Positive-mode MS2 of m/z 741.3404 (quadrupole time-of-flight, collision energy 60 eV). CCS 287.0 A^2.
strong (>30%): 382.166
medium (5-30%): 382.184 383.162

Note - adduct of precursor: [2M+Na]+
Anyone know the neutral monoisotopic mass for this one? 359.1758
What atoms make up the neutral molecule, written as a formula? C18H22FN5O2
What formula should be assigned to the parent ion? C36H44F2N10NaO4+
Sum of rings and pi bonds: 10
